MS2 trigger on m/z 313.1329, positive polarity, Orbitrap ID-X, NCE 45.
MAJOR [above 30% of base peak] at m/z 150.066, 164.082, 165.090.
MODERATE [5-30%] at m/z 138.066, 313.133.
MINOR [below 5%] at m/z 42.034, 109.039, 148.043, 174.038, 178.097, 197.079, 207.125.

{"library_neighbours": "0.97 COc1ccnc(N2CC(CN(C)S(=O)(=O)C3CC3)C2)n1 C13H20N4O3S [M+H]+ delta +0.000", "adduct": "[M+H]+", "formula": "C13H20N4O3S", "precursor_ion": "C13H21N4O3S+", "fragments": "207.125 C10H15N4O+; 197.079 C8H11N3O3+; 178.097 C9H12N3O+; 165.090 C8H11N3O+; 164.082 C8H10N3O+; 150.066 C7H8N3O+; 138.066 C6H8N3O+; 109.039 C5H5N2O+", "smiles": "Cc1nnc(CN2CCOC(C(=O)N3CCSCC3)C2)o1"}
